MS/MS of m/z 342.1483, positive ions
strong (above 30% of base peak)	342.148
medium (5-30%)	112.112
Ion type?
[M+H]+
Neutral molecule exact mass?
341.1409
What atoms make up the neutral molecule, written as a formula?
C15H23N3O4S
Which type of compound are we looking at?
Benzenesulfonamides
Putative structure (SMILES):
CCN1CCCC1CNC(=O)c1cc(S(N)(=O)=O)ccc1OC
Identified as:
Levosulpiride
Which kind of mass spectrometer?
Orbitrap ID-X
Energy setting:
20% (normalized)
